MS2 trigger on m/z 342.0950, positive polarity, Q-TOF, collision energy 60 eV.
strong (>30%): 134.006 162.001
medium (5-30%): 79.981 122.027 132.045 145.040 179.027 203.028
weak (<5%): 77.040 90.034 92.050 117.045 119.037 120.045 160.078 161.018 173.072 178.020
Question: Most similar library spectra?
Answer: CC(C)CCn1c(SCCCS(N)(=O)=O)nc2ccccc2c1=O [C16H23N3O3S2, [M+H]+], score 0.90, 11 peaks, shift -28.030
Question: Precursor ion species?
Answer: [M+H]+
Question: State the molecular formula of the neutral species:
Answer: C14H19N3O3S2
Question: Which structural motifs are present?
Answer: sulfonamide, thioether, benzene ring, pyrimidine
Question: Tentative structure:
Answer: CC(C)n1c(SCCCS(N)(=O)=O)nc2ccccc2c1=O
